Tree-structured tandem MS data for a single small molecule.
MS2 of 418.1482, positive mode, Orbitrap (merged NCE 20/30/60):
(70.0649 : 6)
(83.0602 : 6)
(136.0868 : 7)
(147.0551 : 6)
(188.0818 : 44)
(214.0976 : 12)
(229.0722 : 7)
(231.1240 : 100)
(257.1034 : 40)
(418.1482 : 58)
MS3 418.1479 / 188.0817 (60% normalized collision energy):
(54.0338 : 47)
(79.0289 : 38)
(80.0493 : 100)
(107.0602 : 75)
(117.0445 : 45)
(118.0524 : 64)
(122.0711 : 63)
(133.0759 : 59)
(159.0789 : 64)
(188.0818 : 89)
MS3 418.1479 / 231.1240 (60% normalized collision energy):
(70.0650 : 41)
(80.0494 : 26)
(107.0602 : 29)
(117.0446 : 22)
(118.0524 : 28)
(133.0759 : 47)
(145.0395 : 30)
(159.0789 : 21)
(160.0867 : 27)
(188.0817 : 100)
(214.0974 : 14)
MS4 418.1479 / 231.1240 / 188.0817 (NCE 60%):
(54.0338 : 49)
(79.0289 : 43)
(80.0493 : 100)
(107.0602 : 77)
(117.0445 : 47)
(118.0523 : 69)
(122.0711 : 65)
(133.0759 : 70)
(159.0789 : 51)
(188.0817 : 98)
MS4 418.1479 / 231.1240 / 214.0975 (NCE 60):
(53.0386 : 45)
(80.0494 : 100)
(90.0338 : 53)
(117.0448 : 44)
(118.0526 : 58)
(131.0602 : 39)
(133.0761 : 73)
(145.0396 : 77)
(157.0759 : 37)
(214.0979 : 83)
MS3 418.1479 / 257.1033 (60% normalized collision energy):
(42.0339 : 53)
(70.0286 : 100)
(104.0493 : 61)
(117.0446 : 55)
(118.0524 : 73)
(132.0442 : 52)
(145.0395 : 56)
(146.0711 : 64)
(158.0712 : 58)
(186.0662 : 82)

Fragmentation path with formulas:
C20H19F3N5O2+, minus C10H9F3N2O gives C10H10N3O+
C20H19F3N5O2+, minus C8H4F3NO gives C12H15N4O+, minus C2H5N gives C10H10N3O+
C20H19F3N5O2+, minus C8H4F3NO gives C12H15N4O+, minus H3N gives C12H12N3O+
C20H19F3N5O2+, minus C7H6F3N gives C13H13N4O2+
Adduct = [M+H]+
Formula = C20H18F3N5O2
Smiles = O=C(Nc1ccc(C(F)(F)F)cc1)N1CCN(c2ccc(-c3ccco3)nn2)CC1
